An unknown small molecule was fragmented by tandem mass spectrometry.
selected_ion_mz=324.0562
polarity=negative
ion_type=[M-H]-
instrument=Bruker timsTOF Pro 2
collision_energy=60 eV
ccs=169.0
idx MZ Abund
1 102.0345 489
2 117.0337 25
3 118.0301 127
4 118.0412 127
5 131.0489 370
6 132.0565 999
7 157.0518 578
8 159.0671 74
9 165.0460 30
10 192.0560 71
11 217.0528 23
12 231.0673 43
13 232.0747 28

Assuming [M-H]-, subtracting the adduct gives 324.0562 + 1.0073 = 325.0635 Da for the neutral.
80 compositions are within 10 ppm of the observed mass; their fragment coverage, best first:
C15H11N5O2S +0.4 ppm, 100%
C10H14F2N3O5P -1.3 ppm, 100%
C13H13FN3O4P +2.2 ppm, 100%
C12H12FN5O3S -3.1 ppm, 100%
C14H15NO6S +4.5 ppm, 100%
Coverage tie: C15H11N5O2S and C14H15NO6S. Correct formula C15H11N5O2S, mass error +0.4 ppm, RDBE 13.
Peak-by-peak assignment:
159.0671 C8H7N4-, loss of C7H3NO2S
157.0518 C8H5N4-, loss of C7H5NO2S
102.0345 C7H4N-, loss of C8H6N4O2S
Rough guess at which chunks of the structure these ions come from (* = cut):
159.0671 *Nc1cccnc1-n1cccn1
157.0518 *Nc1cccnc1-n1cccn1
102.0345 *c1cccc(C#N)c1
Verdict: N#Cc1cccc(S(=O)(=O)Nc2cccnc2-n2cccn2)c1 (formula C15H11N5O2S).
